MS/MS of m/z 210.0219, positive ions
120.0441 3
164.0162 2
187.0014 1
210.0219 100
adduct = [M+H]+
formula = C9H7NO3S
groups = carboxylic acid; furan; thiazole
smiles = Cc1ccc(-c2nc(C(=O)O)cs2)o1
instrument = Orbitrap ID-X
collision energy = NCE 20
